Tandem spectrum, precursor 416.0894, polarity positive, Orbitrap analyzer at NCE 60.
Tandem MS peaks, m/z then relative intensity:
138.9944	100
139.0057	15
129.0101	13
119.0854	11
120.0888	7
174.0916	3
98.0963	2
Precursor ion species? [M+H]+. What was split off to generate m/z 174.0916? C10H7ClO5. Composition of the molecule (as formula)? C21H18ClNO6. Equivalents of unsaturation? 13. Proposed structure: COc1ccc2c(c1)c(CC(=O)OCC(=O)O)c(C)n2C(=O)c1ccc(Cl)cc1. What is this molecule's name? acemetacin.
